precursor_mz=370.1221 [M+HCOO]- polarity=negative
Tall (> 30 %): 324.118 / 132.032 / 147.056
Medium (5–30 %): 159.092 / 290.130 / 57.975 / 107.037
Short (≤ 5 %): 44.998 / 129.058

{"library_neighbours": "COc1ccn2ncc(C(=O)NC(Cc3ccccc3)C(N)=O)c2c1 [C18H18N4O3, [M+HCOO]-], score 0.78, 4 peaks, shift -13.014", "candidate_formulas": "C15H17F2N3O3 (+0.3 ppm), C16H21FNO3P (-1.3 ppm), C12H21ClF5NO (+2.2 ppm), C18H19N3OS (-3.0 ppm), C10H17F6N3O2 (+4.3 ppm); 25 CHNOPSFCl formulas within 5 ppm", "formula": "C18H19N3OS", "groups": "methoxy; aniline nitrogen; benzene ring; indole", "smiles": "COc1ccc(NC(=S)NCCc2c[nH]c3ccccc23)cc1", "instrument": "Orbitrap ID-X", "collision_energy": "NCE 15/20/60 merged"}
